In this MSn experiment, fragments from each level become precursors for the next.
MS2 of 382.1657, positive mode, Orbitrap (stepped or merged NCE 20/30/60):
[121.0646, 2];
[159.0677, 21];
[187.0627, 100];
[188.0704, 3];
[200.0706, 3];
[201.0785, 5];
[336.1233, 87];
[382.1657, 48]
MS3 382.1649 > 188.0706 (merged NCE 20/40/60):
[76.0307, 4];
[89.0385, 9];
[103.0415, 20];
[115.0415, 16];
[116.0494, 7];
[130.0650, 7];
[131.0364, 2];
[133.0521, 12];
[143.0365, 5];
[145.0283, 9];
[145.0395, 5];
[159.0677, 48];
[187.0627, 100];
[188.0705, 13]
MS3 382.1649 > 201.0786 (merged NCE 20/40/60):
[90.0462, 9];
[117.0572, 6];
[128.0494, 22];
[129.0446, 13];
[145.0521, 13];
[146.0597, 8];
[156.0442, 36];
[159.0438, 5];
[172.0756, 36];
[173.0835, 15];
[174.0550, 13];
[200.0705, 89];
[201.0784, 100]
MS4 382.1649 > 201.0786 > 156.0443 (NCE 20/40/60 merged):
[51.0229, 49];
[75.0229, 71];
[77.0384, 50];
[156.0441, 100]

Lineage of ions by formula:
C22H24NO5+ -(C11H14O3)-> C11H10NO2+
C22H24NO5+ -(C10H13O3)-> C12H11NO2+ -(C2H5O)-> C10H6NO+
1. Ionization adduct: [M+H]+
2. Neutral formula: C22H23NO5
3. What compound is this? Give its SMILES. CCOCCn1ccc2c(OCC(=O)c3ccc(OC)cc3)cccc2c1=O
